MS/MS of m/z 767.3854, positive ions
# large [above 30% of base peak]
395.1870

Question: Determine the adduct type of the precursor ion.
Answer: [2M+Na]+
Question: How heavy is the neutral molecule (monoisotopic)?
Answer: 372.1973
Question: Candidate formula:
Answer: C17H26F2N4O3
Question: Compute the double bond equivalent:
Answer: 6
Question: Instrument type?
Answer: Bruker timsTOF Pro 2
Question: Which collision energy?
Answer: 40 eV
Question: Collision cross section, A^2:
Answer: 284.8
